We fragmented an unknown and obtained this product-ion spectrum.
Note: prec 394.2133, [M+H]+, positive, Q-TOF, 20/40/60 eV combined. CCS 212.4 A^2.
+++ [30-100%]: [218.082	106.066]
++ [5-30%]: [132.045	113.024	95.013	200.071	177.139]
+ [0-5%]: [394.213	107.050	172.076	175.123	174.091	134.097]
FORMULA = C23H27N3O3
SMILES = C1CN(Cc2ccc(NC(=O)C3(C(=O)O)CC3)cc2)CCN1c1cccc(C)c1
